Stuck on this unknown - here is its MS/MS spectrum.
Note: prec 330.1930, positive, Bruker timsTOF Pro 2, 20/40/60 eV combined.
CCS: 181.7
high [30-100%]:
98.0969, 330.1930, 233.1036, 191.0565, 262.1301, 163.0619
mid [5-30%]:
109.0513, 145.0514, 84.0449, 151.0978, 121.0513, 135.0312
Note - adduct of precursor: [M+H]+
If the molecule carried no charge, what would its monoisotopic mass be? 329.1852
Report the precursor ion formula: C17H24N5O2+
Note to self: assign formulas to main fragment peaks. 262.1301 C12H16N5O2+, 233.1036 C11H13N4O2+, 191.0565 C8H7N4O2+, 163.0619 C7H7N4O+, 98.0969 C6H12N+
m/z 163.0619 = C7H7N4O+
Going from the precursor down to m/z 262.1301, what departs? C5H8
Composition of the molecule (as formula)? C17H23N5O2
Rings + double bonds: 9
Present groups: amide; lactam; nitrile; pyrazole
Please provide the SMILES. C1C(=O)N(C2CCCC2)CC1C(=O)Nc1nn(C(C)C)cc1C#N
